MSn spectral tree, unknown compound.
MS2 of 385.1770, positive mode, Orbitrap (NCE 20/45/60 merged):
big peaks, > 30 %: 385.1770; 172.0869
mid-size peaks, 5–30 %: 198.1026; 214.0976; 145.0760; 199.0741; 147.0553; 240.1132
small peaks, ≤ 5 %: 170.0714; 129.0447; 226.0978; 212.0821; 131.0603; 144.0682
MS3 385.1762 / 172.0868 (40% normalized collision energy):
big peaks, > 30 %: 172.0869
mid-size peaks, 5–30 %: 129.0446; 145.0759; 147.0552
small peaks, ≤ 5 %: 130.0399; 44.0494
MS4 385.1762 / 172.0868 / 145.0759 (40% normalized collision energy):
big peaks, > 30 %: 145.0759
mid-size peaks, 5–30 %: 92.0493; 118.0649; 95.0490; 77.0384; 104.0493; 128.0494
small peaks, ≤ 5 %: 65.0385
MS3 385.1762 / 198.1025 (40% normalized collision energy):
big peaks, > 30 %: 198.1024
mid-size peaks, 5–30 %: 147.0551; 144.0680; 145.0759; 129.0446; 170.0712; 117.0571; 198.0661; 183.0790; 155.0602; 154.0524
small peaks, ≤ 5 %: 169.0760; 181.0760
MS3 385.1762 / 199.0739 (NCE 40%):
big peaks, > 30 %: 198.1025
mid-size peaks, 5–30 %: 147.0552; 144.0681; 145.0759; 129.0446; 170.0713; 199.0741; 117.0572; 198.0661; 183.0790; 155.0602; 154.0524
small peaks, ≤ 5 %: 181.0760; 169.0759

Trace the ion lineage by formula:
C22H21N6O+, minus C12H11N3O gives C10H10N3+, minus CHN gives C9H9N2+
C22H21N6O+, minus C10H9N3O gives C12H12N3+
C22H21N6O+, minus C11H12N3 gives C11H9N3O+
adduct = [M+H]+
formula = C22H20N6O
smiles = c1(N2CCN(c3cnc4ccccc4n3)CC2)cc(=O)[nH]nc1-c1ccccc1
